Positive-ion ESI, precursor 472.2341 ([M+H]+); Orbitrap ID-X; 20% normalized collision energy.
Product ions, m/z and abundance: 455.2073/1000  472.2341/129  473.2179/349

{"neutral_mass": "471.2270", "formula": "C27H29N5O3", "class": "Benzenoids > Benzene and substituted derivatives > Diphenylethers", "smiles": "C=CC(=O)N1CCC(C2CCNc3c(C(N)=O)c(-c4ccc(Oc5ccccc5)cc4)nn32)CC1", "name": "Zanubrutinib"}
